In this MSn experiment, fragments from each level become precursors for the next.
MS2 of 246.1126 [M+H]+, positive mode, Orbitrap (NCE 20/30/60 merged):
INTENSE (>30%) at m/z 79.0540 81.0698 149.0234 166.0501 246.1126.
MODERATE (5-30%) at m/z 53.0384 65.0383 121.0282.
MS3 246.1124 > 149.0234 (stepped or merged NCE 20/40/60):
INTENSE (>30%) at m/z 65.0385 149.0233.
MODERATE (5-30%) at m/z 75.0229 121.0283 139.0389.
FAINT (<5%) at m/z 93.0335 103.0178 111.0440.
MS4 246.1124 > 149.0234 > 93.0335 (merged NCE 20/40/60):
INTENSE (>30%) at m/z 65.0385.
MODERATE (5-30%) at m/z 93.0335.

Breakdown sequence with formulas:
C14H16NO3+ -(C6H11N)-> C8H5O3+ -(C2O2)-> C6H5O+
formula	C14H15NO3
smiles	c1(C(=O)NC2CC=CCC2)cccc(C(=O)O)c1
name	3-[(cyclohex-3-en-1-yl)carbamoyl]benzoic acid
